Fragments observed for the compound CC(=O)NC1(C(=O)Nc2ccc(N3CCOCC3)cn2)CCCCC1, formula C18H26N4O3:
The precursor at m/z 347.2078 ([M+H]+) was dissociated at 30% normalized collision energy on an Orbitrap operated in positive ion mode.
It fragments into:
* [329.1970, 1000] (C18H25N4O2+)
* [180.1131, 680] (C9H14N3O+)
* [140.1069, 326] (C8H14NO+)
* [204.1131, 149] (C11H14N3O+)
* [98.0964, 148] (C6H12N+)
* [168.1018, 28] (C9H14NO2+)
